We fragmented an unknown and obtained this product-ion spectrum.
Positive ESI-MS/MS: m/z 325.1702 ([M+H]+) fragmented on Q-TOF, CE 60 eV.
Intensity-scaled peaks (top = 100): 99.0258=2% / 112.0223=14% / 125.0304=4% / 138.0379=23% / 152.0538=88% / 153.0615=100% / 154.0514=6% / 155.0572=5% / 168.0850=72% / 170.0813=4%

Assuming [M+H]+, subtracting the adduct gives 325.1702 - 1.0073 = 324.1629 Da for the neutral.
Neutral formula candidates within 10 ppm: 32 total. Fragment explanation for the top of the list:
C15H24N4O2S +2.9 ppm, 98%
C10H22F2N8S -8.3 ppm, 98%
C20H24N2S -9.6 ppm, 95%
Candidates C15H24N4O2S and C10H22F2N8S explain the spectrum equally; C15H24N4O2S is correct (+2.9 ppm, RDBE 6).
Fragment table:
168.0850 C9H14NS+, loss of C6H11N3O2
153.0615 C8H11NS+, loss of C7H14N3O2
152.0538 C8H10NS+, loss of C7H15N3O2
138.0379 C7H8NS+, loss of C8H17N3O2
112.0223 C5H6NS+, loss of C10H19N3O2
Matched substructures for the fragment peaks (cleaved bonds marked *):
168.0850 *C(C)c1nc(C(C)(C)C)cs1
138.0379 *c1nc(C(C)(C)C)cs1
112.0223 *c1csc(C(*)C)n1
The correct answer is 2-({[1-(4-tert-butyl-1,3-thiazol-2-yl)ethyl]carbamoyl}amino)-N-cyclopropylacetamide, C15H24N4O2S, SMILES CC(NC(=O)NCC(=O)NC1CC1)c1nc(C(C)(C)C)cs1.
